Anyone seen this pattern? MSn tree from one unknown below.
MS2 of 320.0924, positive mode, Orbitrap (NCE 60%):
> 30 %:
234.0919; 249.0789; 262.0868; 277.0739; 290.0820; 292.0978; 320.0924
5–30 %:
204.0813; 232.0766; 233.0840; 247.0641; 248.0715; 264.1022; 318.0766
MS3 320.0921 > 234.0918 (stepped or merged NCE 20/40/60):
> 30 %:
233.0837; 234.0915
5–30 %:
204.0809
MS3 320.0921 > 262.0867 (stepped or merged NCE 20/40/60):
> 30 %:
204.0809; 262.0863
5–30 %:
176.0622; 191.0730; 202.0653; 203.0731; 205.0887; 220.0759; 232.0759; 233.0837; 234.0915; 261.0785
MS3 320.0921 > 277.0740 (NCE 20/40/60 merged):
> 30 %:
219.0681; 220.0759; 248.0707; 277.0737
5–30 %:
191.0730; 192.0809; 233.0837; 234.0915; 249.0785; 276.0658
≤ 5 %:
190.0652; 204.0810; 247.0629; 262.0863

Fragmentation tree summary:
C19H14NO4+ -(C3H2O3)-> C16H12NO+
C19H14NO4+ -(C2H2O2)-> C17H12NO2+
C19H14NO4+ -(C2H3O)-> C17H11NO3+
Adduct: [M]+
Formula: C19H14NO4+
Class: Alkaloids and derivatives / Protoberberine alkaloids and derivatives
Name: Coptisine
Smiles: c1c2c(cc3c1OCO3)-c1cc3ccc4c(c3c[n+]1CC2)OCO4
Reported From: Fumaria capreolata, Coptis japonica, Chelidonium majus, Coptis chinensis, among others
